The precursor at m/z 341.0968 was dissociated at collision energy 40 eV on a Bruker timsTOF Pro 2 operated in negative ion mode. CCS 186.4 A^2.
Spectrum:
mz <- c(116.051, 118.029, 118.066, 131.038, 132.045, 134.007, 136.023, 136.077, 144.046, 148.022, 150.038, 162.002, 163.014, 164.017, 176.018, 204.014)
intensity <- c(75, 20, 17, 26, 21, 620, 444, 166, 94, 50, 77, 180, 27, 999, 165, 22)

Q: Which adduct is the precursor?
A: [M-H]-
Q: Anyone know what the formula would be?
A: C18H18N2O3S
Q: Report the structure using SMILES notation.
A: O=C(CN1C(=O)CSc2ccccc21)Nc1ccc(CCO)cc1
Q: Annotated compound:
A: N-[4-(2-hydroxyethyl)phenyl]-2-(3-oxo-3,4-dihydro-2H-1,4-benzothiazin-4-yl)acetamide
